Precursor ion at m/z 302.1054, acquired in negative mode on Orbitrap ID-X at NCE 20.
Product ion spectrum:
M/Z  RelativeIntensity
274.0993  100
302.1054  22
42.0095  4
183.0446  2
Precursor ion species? [M-H]-
Neutral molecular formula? C17H13N5O
Best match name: 3-[1-(4-methylphenyl)-1H-tetraazol-5-yl]-4(1H)-quinolinone
Any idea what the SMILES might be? c1(C)ccc(-n2nnnc2-c2c[nH]c3ccccc3c2=O)cc1
